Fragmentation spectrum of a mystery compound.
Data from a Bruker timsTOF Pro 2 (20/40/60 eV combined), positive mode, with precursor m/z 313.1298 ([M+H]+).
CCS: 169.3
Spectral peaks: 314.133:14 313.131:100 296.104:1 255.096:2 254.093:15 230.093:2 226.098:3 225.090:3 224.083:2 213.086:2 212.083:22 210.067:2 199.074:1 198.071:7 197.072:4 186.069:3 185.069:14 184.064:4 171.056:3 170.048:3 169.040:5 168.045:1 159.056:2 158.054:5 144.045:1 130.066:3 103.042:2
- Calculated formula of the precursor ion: C16H17N4O3+
- Deduce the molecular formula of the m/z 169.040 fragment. C10H5N2O+
- Elemental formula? C16H16N4O3
- Groups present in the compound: amide, aniline nitrogen, benzene ring, morpholine, furan, pyrimidine
- SMILES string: NC(=O)CC1COCCN1c1ncnc2c1oc1ccccc12
